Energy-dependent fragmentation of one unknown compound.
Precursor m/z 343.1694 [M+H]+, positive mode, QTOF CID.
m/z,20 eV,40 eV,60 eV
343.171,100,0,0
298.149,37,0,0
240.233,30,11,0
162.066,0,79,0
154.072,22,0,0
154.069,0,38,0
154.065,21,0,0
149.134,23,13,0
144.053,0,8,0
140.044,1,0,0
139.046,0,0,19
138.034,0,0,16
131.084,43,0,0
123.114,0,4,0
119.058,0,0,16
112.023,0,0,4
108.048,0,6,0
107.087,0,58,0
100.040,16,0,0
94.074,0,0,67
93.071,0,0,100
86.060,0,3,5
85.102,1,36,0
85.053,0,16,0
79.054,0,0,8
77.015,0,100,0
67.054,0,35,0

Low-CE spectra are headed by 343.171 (C16H27N2O4S+); high-CE spectra are headed by 93.071 (C7H9+).
1. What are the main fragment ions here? 298.149 C15H24NO3S+; 149.134 C11H17+; 100.040 C4H6NO2+; 93.071 C7H9+; 85.053 C4H7NO+; 77.015 C4HN2+
2. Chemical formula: C16H26N2O4S
3. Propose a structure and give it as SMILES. NC(=O)C1CN(S(=O)(=O)CC2C3CC4CC(C3)CC2C4)CCO1
